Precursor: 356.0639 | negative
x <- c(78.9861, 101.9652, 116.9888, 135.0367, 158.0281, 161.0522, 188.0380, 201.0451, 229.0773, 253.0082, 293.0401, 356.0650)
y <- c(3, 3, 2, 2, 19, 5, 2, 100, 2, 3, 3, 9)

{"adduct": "[M-H]-", "candidate_formulas": "C13H13F2N5O3S (+1.3 ppm), C24H8FN3 (+2.7 ppm), C15H20ClN3OS2 (-6.9 ppm); 119 CHNOPSFCl formulas within 10 ppm", "formula": "C13H13F2N5O3S", "fragments": "201.0451 C6H9N4O2S-", "rdbe": "9", "name": "2-[(1-cyclopropyl-1H-1,2,3,4-tetrazol-5-yl)methanesulfonyl]-N-(2,4-difluorophenyl)acetamide", "smiles": "O=C(CS(=O)(=O)Cc1nnnn1C1CC1)Nc1ccc(F)cc1F", "instrument": "Bruker timsTOF Pro 2", "collision_energy": "20/40/60 eV combined", "ccs": "170.2"}
